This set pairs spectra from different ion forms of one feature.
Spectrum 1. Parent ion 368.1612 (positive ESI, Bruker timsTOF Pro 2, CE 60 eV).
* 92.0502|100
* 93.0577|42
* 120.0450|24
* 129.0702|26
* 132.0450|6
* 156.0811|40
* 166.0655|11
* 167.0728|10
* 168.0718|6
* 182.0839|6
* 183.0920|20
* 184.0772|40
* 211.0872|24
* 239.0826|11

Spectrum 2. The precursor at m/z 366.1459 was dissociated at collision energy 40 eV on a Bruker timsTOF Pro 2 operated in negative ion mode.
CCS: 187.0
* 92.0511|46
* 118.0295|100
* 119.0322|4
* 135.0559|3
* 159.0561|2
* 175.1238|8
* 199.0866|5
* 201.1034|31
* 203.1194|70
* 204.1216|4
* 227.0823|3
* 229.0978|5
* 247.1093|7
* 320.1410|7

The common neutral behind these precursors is 367.1539 from 368.1612 as [M+H]+, 367.1532 from 366.1459 as [M-H]-.
{"formula": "C20H21N3O4", "fragments": "from the [M-H]- precursor, 203.1194 C12H15N2O-; 201.1034 C12H13N2O-; 175.1238 C11H15N2-; 118.0295 C7H4NO-; 92.0511 C6H6N-", "smiles": "O=C(Cc1cccnc1)Nc1cccc(C(=O)N2CCCCC2C(=O)O)c1"}
